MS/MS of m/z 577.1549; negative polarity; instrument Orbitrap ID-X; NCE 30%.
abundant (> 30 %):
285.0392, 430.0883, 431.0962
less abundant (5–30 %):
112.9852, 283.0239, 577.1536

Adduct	[M-H]-
Neutral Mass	578.1636
Precursor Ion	C27H29O14-
Fragments	431.0962 C21H19O10-; 430.0883 C21H18O10-; 285.0392 C15H9O6-; 283.0239 C15H7O6-
Neutral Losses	C6H10O4 (an anhydro-deoxyhexose) to 431.0962
Formula	C27H30O14
Rdbe	13
Class	Flavonoids / Flavonoid glycosides
Np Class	Shikimates and Phenylpropanoids / Flavonoids
Groups	phenol; alcohol; glycoside; benzene ring
Smiles	c1(O)ccc(-c2oc3cc(OC4OC(C)C(O)C(O)C4O)cc(O)c3c(=O)c2OC2OC(C)C(O)C(O)C2O)cc1
Name	Kaempferitrin
